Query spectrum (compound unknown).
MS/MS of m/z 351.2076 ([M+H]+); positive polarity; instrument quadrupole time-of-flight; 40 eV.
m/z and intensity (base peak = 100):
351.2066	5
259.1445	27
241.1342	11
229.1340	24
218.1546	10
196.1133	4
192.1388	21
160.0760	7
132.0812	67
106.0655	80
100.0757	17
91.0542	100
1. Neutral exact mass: 350.1994
2. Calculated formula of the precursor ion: C22H27N2O2+
3. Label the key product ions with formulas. 259.1445 C15H19N2O2+, 229.1340 C14H17N2O+, 132.0812 C9H10N+, 106.0655 C7H8N+, 91.0542 C7H7+
4. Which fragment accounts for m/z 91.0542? C7H7+
5. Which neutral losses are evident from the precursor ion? C7H8 (toluene) to 259.1445
6. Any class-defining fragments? 91.0542 = benzyl/tropylium
7. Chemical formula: C22H26N2O2
8. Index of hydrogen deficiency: 11
9. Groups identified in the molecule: lactam, tertiary amine, benzene ring, pyrrolidine
10. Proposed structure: C(OCC1CCN(C2CCc3ccccc3NC2=O)C1)c1ccccc1
